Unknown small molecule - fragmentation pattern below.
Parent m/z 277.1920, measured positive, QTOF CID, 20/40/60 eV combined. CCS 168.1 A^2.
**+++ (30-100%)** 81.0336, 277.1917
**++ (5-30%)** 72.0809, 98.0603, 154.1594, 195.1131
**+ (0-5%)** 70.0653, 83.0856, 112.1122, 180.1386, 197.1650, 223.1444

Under [M+H]+, neutral M equals 277.1920 - 1.0073 = 276.1847 Da.
10 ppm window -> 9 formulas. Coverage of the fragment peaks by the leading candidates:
C13H25FN2O3 -0.7 ppm, 46%
C16H24N2O2 +3.4 ppm, 100%
C11H25ClN6 +6.5 ppm, 37%
C13H28N2O2S -8.8 ppm, 46%
C9H21FN8O +9.0 ppm, 58%
Assigning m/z 154.1594 as C10H20N+ works for C16H24N2O2; the same peak has no subformula in C9H21FN8O.
With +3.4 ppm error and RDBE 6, C16H24N2O2 fits the fragments better than the alternatives.
Fragment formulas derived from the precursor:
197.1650 C11H21N2O+, loss of C5H4O
195.1131 C10H15N2O2+, loss of C6H10
154.1594 C10H20N+, loss of C6H5NO2
98.0603 C5H8NO+, loss of C11H17NO
83.0856 C6H11+, loss of C10H14N2O2
81.0336 C5H5O+, loss of C11H20N2O
72.0809 C4H10N+, loss of C12H15NO2
For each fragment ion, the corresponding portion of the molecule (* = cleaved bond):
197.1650 *NC(=O)N(CC1CC1)C1CCCCC1
195.1131 *N(CC1CC1)C(=O)NCc1ccoc1
154.1594 *N(CC1CC1)C1CCCCC1
98.0603 *NCc1ccoc1
These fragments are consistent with 1-cyclohexyl-1-(cyclopropylmethyl)-3-[(furan-3-yl)methyl]urea, C16H24N2O2 (O=C(NCc1ccoc1)N(CC1CC1)C1CCCCC1).
